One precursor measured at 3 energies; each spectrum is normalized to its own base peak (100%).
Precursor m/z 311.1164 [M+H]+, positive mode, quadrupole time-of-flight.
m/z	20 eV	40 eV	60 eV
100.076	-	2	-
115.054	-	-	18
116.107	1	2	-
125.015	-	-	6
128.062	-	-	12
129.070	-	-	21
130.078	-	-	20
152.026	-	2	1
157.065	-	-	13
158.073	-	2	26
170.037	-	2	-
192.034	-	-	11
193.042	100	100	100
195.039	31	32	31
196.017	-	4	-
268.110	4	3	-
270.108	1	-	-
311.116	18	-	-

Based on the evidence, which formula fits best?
C15H19ClN2O3
Any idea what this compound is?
4-chloro-10-(3-hydroxypropyl)-5,9-dimethyl-8-oxa-10,12-diazatricyclo[7.3.1.0,2,7]trideca-2(7),3,5-trien-11-one
Give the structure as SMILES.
Cc1cc2c(cc1Cl)C1CC(C)(O2)N(CCCO)C(=O)N1
